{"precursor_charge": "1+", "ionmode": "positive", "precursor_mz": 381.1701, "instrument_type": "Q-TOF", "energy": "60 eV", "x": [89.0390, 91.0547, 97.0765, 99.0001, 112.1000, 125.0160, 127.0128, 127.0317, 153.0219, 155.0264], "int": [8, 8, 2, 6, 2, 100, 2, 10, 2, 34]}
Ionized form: [M+H]+
Monoisotopic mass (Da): 380.1615
Which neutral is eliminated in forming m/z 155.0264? C10H18N4O2
What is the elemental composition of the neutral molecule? C18H25ClN4O3
Index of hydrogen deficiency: 8
What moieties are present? methoxy; tertiary amine; benzene ring; piperazine; aryl chloride
Best-matching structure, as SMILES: COCc1noc(C(C)N2CCN(Cc3cc(Cl)ccc3OC)CC2)n1
